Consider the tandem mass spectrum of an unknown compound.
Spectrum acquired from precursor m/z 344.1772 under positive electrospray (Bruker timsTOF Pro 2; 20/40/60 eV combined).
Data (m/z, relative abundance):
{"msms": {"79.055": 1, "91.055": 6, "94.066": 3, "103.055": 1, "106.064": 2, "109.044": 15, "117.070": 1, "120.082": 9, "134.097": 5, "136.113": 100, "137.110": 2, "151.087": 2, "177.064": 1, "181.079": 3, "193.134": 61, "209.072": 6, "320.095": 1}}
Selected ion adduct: [M+H]+
Product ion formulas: 209.072 C10H10FN2O2+; 193.134 C11H17N2O+; 109.044 C7H6F+
Give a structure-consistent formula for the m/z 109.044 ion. C7H6F+
The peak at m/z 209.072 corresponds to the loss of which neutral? C9H13N
Which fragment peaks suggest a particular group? 109.044 = fluorobenzyl; 91.055 = benzyl/tropylium
Which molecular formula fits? C19H22FN3O2
Degrees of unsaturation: 10
Contained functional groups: amide; urea; benzene ring; aryl fluoride
Structure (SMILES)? CC(C)c1ccccc1NC(=O)CNC(=O)NCc1ccc(F)cc1
